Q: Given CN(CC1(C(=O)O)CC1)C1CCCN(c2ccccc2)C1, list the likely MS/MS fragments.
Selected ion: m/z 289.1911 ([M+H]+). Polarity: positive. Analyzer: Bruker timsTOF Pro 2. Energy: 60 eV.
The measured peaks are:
moderate (5 to 30%) | 91.055 / 106.066 / 117.059 / 143.074 / 144.081
intense (over 30%) | 77.039 / 104.050 / 118.066 / 130.066 / 132.081 / 158.097 / 160.113
Collision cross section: 167.4
